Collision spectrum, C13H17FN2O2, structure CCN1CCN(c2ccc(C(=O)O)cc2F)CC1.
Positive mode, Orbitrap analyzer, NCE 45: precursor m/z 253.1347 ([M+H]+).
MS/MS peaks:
44.0493: 24; 72.0803: 100; 84.0803: 18; 91.0538: 17; 118.0647: 13; 138.0710: 28; 182.0608: 91; 253.1341: 14
